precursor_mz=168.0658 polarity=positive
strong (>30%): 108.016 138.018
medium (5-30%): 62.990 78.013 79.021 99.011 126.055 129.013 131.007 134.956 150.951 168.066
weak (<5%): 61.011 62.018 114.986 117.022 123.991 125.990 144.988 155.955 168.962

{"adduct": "[M+H]+", "candidate_formulas": "C8H9NO3 (+1.7 ppm), C6H11F2NS (+3.0 ppm)", "formula": "C8H9NO3", "fragments": "126.055 C6H8NO2+; 99.011 C7HN+", "rdbe": "5", "smiles": "c1cc(O)c(O)cc1NC(C)=O", "name": "3-Hydroxyacetaminophen", "instrument": "Orbitrap ID-X", "collision_energy": "NCE 20"}
